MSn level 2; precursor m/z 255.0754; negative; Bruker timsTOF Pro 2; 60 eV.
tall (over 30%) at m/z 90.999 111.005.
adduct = [M-H]-
candidate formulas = C12H11F3N2O (+1.3 ppm), C11H22Cl2S (+2.9 ppm), C9H13ClN6O (-4.9 ppm), C15H10F2N2 (+5.7 ppm), C11H16ClF3O (-5.9 ppm); 25 CHNOPSFCl formulas within 10 ppm
formula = C12H11F3N2O
smiles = CCC(CC#N)NC(=O)c1cc(F)c(F)cc1F
